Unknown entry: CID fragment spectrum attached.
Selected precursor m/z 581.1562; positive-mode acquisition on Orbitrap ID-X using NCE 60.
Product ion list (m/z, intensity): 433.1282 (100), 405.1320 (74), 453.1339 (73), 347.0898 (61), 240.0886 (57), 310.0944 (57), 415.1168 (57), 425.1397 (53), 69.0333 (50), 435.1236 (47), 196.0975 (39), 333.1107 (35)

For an [M+H]+ ion, the uncharged species has mass 581.1562 - 1.0073 = 580.1489 Da.
425 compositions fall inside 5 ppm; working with C23H26FN6O9P (+1.1 ppm; RDBE 14).
Fragment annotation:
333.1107 C14H14FN6O3+, loss of C9H13O6P
69.0333 C4H5O+, loss of C19H22FN6O8P
Fragments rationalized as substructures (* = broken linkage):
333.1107 *Nc1ncc(F)c(Nc2ccc3c(n2)N(CO*)C(=O)C(C)(C)O3)n1
69.0333 *C(=O)C(*)(C)C
Everything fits Fostamatinib, C23H26FN6O9P, SMILES COc1cc(Nc2ncc(F)c(Nc3ccc4c(n3)N(COP(=O)(O)O)C(=O)C(C)(C)O4)n2)cc(OC)c1OC.
Ontology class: Benzene and substituted derivatives / Aniline and substituted anilines
